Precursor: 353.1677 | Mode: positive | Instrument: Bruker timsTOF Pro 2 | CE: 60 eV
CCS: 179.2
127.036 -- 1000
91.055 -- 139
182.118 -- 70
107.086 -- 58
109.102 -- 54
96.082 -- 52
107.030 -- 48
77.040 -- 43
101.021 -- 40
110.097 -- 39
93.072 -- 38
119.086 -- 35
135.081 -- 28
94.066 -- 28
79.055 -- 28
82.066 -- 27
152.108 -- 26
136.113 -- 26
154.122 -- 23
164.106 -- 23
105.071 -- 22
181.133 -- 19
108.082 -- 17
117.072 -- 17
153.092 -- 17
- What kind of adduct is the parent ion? [M+H]+
- Give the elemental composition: C18H22F2N2O3
- Which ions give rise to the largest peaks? 127.036 C7H5F2+; 109.102 C8H13+; 107.086 C8H11+
- Functional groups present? amide; benzene ring; piperidine; aryl fluoride
- Best-matching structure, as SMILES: NC(=O)C1CCOC1C1CCN(C(=O)Cc2cccc(F)c2F)CC1
